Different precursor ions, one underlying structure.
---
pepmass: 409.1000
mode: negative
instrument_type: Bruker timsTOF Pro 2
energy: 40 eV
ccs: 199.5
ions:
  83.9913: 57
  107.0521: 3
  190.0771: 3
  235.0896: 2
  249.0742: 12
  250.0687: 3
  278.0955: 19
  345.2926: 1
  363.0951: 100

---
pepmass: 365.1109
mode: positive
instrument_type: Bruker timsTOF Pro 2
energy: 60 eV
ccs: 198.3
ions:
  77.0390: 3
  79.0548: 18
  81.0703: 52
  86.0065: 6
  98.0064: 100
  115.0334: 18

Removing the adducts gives 364.1018 from 409.1000 as [M+HCOO]-; 364.1036 from 365.1109 as [M+H]+.
- So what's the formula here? C16H20N4O2S2
- Dominant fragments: from the [M+H]+ precursor, 115.0334 C4H7N2S+, 98.0064 C4H4NS+, 86.0065 C3H4NS+, 81.0703 C6H9+, 79.0548 C6H7+
- Output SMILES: O=C(NCc1nccs1)C1CCC(C(=O)NCc2nccs2)CC1
